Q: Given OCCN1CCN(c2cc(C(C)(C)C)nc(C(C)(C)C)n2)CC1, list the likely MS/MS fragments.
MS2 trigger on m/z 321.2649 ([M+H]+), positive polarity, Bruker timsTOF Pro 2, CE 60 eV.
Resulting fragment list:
strong (>30%): 204.150 206.166 218.166 220.181 305.234
medium (5-30%): 135.092 176.123 177.139 190.135 191.144 203.142 232.181 234.197 247.194 291.218
Ion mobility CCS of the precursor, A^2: 189.5
